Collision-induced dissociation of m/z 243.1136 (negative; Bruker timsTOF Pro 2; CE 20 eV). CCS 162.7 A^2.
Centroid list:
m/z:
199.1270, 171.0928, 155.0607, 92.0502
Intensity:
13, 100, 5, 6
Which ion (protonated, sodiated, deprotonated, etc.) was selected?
[M-H]-
What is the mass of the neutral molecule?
244.1212
Precursor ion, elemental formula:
C14H15N2O2-
From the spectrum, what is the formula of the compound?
C14H16N2O2
Degree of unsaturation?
8
Which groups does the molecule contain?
carboxylic acid; benzene ring; pyrazole
Annotation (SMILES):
CCCc1c(C(=O)O)cnn1-c1ccccc1C
Proper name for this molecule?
1-(2-methylphenyl)-5-propyl-1H-pyrazole-4-carboxylic acid
